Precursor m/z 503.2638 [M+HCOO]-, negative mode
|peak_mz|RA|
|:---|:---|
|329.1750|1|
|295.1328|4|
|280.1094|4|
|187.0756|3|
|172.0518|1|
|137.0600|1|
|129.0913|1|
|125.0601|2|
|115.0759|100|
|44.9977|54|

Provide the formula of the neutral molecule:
C27H38O6
Interpret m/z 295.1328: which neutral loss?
C9H20O5
Give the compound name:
prednisolone tebutate
Translate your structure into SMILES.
CC(C)(C)CC(=O)OCC(=O)C1(O)CCC2C3CCC4=CC(=O)C=CC4(C)C3C(O)CC21C
Instrument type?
Orbitrap ID-X
CE:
NCE 60
